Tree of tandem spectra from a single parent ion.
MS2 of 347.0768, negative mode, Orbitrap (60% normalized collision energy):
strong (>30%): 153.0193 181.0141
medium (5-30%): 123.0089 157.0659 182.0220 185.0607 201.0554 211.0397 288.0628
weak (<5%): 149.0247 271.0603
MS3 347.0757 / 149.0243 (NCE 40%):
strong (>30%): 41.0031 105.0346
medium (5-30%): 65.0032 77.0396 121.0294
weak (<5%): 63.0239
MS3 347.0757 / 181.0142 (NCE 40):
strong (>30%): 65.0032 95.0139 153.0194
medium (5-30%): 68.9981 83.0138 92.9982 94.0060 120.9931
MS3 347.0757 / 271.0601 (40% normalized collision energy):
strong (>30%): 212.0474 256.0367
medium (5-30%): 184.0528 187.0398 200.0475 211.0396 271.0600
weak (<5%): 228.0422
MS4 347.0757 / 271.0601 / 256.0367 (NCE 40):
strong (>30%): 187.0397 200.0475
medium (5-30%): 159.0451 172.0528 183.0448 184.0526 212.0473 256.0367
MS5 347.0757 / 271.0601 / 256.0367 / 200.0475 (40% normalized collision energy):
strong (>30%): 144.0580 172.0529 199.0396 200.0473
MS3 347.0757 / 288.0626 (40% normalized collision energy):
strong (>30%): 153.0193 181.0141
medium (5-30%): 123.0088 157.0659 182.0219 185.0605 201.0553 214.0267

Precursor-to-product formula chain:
C17H15O8-, minus C9H10O5 gives C8H5O3-
C17H15O8-, minus C9H10O3 gives C8H5O5-
C17H15O8-, minus C2H4O3 gives C15H11O5-, minus CH3 gives C14H8O5-, minus C2O2 gives C12H8O3-
C17H15O8-, minus C2H3O2 gives C15H12O6-
1. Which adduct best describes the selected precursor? [M-H]-
2. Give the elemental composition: C17H16O8
3. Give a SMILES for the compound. COC(=O)c1cc(OC)cc(O)c1Oc1cc(C)cc(O)c1C(=O)O
